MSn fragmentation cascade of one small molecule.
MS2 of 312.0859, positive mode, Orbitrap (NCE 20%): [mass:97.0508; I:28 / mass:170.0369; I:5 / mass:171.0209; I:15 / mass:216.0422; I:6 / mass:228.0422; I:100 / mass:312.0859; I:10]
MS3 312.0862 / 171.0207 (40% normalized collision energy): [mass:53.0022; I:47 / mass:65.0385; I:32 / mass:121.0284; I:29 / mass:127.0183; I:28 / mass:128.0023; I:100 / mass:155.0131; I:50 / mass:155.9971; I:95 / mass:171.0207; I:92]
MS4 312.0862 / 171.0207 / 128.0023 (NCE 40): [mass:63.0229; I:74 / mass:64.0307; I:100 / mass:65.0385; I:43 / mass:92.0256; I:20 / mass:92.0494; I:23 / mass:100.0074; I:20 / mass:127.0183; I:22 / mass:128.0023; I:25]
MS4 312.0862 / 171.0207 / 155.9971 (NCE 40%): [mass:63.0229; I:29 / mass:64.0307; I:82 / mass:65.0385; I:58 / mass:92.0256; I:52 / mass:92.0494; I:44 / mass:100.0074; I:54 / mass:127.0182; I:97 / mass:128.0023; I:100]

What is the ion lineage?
C12H15ClN5O3+, minus C4H7N5O gives C8H8ClO2+, minus C2H3O gives C6H5ClO+
C12H15ClN5O3+, minus C4H7N5O gives C8H8ClO2+, minus CH3 gives C7H5ClO2+
ADDUCT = [M+H]+
FORMULA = C12H14ClN5O3
SMILES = COc1cc(CNc2ncn[nH]2)cc(Cl)c1OCC(N)=O
